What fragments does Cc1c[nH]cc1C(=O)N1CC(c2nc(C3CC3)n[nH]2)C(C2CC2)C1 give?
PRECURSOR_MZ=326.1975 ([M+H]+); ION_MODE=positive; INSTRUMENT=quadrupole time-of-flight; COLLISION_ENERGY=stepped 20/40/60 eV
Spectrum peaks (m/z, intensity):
**Short** 110.072 136.088 80.050 110.097 245.141 160.088
**Medium** 190.135 326.198 148.088
**Tall** 219.161 108.045
